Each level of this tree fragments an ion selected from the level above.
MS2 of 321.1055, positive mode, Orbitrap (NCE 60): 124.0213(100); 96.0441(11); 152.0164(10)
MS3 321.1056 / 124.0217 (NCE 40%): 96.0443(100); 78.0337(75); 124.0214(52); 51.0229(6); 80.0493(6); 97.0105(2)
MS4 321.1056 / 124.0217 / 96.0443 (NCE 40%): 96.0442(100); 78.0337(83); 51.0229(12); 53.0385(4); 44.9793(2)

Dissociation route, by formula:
C19H17N2OS+, minus C13H11NO gives C6H6NS+
How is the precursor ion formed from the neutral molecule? [M+H]+. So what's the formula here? C19H16N2OS. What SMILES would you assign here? O=C(CSc1ccccn1)N(c1ccccc1)c1ccccc1.
